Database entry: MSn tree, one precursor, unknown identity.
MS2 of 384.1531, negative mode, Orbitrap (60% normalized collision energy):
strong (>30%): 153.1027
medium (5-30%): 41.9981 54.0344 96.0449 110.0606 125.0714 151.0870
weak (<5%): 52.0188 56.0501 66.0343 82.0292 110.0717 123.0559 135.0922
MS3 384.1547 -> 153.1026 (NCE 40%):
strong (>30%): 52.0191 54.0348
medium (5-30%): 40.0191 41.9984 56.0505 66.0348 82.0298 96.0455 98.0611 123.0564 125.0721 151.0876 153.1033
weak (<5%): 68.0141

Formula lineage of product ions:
C18H21F3N3O3- -(C10H8F3NO2)-> C8H13N2O-
Adduct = [M-H]-
Formula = C18H22F3N3O3
Smiles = O=C(NC1CC1)C1CCCN1C(=O)NCCc1ccc(OC(F)(F)F)cc1
